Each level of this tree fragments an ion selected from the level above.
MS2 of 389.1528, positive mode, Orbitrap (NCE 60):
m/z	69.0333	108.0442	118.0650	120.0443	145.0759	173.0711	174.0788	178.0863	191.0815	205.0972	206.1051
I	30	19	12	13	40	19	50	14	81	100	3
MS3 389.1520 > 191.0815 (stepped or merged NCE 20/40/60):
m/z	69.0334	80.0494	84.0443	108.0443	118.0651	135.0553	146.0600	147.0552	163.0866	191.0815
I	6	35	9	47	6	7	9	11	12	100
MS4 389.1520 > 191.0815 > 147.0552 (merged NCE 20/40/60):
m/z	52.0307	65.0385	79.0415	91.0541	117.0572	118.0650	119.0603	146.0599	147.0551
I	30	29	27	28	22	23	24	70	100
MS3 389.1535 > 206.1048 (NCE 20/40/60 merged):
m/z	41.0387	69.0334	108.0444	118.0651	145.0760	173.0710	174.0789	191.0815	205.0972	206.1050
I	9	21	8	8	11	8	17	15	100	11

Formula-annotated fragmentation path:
C20H25N2O4S+ -(C10H14O2S)-> C10H11N2O2+ -(C2H4O)-> C8H7N2O+
C20H25N2O4S+ -(C9H11O2S)-> C11H14N2O2+
Question: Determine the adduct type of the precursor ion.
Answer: [M+H]+
Question: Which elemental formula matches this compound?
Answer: C20H24N2O4S
Question: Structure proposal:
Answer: c1(C)cc(C)cc(C)c1S(=O)(=O)Nc1ccc(OC)c(N2CCCC2=O)c1
